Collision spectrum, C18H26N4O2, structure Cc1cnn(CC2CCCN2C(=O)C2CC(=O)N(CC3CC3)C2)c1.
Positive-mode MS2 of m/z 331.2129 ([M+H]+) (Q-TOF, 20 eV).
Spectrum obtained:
Intense (30-100%): 138.0923 [C8H12NO+], 166.0869 [C9H12NO2+] | Moderate (5-30%): 70.0652 [C4H8N+], 146.0697 [C8H8N3+], 163.0986, 173.1330, 216.1748, 248.1378 [C13H18N3O2+], 249.1595 [C14H21N2O2+], 331.2132 [C18H27N4O2+] | Faint (0-5%): 120.0564 [C6H6N3+], 168.0915
CCS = 187.1
